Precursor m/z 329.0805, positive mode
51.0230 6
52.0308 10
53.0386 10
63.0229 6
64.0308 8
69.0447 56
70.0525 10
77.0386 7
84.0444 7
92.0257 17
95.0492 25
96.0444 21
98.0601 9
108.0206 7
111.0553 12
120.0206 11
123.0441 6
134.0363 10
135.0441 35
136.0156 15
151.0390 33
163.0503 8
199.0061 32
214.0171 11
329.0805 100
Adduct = [M+H]+
Formula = C13H16N2O6S
Diagnostic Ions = 135.0441 = methylenedioxybenzyl or methoxybenzoyl
Groups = carboxylic acid, lactam, methoxy, sulfonamide, benzene ring
Smiles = c1c(S(=O)(=O)NC2CC(=O)N(C)C2)ccc(OC)c1C(=O)O
Instrument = Orbitrap ID-X, MSn scans merged into one pseudo-MS2
Collision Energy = NCE 20/40/45/60 merged
